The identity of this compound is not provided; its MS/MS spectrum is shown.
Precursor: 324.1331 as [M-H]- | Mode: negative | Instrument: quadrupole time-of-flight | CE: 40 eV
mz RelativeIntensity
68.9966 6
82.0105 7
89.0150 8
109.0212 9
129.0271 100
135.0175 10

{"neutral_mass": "325.1402", "precursor_ion": "C16H17F3N3O-", "fragments": "135.0175 C4H2F3N2-, 129.0271 C5H3F2N2-, 109.0212 C5H2FN2-, 89.0150 C5HN2-, 68.9966 CF3-", "formula": "C16H18F3N3O", "rdbe": "8", "groups": "amide, benzene ring, pyrazole, trifluoromethyl", "name": "N-(4-phenylbutan-2-yl)-2-[3-(trifluoromethyl)-1H-pyrazol-1-yl]acetamide", "smiles": "CC(CCc1ccccc1)NC(=O)Cn1ccc(C(F)(F)F)n1"}
